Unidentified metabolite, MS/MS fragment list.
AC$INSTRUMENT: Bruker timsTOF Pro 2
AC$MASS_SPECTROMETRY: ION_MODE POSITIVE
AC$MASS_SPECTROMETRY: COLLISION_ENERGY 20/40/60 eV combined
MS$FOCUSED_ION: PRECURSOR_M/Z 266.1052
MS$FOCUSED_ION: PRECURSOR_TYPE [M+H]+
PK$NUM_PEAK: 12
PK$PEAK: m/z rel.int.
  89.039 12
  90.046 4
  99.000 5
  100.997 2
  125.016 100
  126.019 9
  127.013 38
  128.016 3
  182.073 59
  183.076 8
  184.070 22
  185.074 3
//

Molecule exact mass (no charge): 265.0982
Which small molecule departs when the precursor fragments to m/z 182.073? C3H4N2O
Formula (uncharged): C13H16ClN3O
Proposed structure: CCN(Cc1nnc(C)o1)Cc1ccccc1Cl
